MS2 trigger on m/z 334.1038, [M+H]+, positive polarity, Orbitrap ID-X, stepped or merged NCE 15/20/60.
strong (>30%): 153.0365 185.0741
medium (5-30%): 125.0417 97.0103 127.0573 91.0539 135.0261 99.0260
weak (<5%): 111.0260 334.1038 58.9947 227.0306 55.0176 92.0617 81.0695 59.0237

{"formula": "C16H19N3OS2", "smiles": "CCc1c(C(=O)NNC(=S)NCc2ccccc2)csc1C"}
